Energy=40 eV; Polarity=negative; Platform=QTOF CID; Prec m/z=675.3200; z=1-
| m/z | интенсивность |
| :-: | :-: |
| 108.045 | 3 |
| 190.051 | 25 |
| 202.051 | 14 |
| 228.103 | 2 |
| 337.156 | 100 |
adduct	[2M-H]-
formula	C20H22N2O3
rdbe	11
smiles	CC(C)c1cccc(N2CC(C(=O)Nc3ccccc3O)CC2=O)c1
